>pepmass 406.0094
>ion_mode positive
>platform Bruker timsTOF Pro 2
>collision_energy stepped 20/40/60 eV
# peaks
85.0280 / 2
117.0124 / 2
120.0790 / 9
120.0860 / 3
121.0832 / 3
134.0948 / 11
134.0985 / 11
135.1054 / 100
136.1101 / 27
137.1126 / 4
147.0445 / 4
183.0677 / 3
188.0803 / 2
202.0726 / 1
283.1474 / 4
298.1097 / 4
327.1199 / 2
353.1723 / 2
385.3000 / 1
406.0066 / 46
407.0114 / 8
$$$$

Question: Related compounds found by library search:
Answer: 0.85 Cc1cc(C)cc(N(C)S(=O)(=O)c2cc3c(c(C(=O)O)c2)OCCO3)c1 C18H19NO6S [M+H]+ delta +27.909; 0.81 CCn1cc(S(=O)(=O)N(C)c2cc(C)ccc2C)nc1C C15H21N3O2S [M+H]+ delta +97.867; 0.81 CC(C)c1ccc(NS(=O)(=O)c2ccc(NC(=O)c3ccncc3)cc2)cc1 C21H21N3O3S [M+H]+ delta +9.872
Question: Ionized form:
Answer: [M+Na]+
Question: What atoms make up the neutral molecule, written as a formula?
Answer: C16H18BrNO3S
Question: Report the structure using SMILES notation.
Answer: COc1cc(S(=O)(=O)Nc2c(C)cc(C)cc2C)ccc1Br
